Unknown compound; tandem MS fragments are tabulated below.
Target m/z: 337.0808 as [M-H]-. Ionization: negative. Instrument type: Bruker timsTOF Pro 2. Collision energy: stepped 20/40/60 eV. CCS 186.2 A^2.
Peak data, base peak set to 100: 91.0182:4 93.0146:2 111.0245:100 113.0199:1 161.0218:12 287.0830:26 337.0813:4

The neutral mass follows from [M-H]- as 337.0808 + 1.0073 = 338.0881 Da.
Accurate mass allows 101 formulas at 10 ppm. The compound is C16H13F3N2O3 (+0.7 ppm, 10 rings plus double bonds).
Explained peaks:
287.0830 C15H12FN2O3-, loss of CF2
161.0218 C7H4F3O-, loss of C9H8N2O2
91.0182 C6H3O-, loss of C10H9F3N2O2
Bond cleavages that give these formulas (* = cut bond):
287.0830 *Oc1cccc(F)c1C(=O)Nc1cnc2c(c1)COCC2
161.0218 *c1c(F)cccc1OC(F)F
The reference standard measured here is 2-(difluoromethoxy)-6-fluoro-N-{5H,7H,8H-pyrano[4,3-b]pyridin-3-yl}benzamide, C16H13F3N2O3, O=C(Nc1cnc2c(c1)COCC2)c1c(F)cccc1OC(F)F.
